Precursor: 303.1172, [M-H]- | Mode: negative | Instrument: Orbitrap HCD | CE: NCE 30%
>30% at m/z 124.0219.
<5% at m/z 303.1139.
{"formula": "C16H20N2O2S", "groups": "amide, lactam, thioether, benzene ring", "smiles": "O=C(CC1Sc2ccccc2NC1=O)NC1CCCCC1"}
